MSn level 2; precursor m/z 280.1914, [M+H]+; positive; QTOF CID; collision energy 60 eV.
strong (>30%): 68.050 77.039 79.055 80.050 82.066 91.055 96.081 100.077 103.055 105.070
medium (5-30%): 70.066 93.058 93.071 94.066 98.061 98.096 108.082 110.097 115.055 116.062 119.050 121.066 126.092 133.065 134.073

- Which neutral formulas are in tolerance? C16H25NO3 (+2.4 ppm), C11H26ClN5O (+5.5 ppm), C14H22FN5 (-6.4 ppm), C9H22FN7O2 (+8.0 ppm), C13H29NO3S (-9.6 ppm); 9 CHNOPSFCl formulas within 10 ppm
- what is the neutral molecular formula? C16H25NO3
- State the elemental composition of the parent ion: C16H26NO3+
- The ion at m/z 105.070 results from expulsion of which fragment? C8H17NO3
- Do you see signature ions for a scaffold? 77.039 = phenyl
- Structure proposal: Cc1ccc(C)cc1OCCN1CC(OC)CC1CO
